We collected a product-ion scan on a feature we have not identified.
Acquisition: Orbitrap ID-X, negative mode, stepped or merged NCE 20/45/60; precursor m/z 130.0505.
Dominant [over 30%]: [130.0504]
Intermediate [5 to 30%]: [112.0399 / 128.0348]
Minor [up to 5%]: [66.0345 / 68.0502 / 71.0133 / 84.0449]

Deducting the [M-H]- adduct from the precursor gives 130.0505 + 1.0073 = 131.0578 Da.
Only C5H9NO3 is consistent with the accurate mass at 5 ppm (-3.6 ppm, RDBE 2).
Main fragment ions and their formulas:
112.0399 C5H6NO2-, loss of water (H2O)
84.0449 C4H6NO-, loss of formic acid (or H2O + CO) (CH2O2)
71.0133 C3H3O2-, loss of C2H5NO
Putative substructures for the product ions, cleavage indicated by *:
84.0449 *C1CC(O)CN1
71.0133 *CC(*)C(=O)O
What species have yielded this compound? Vicia faba, Caenorhabditis elegans and 1 more
The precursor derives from L-Hydroxyproline (C5H9NO3), SMILES O=C(O)C1CC(O)CN1.
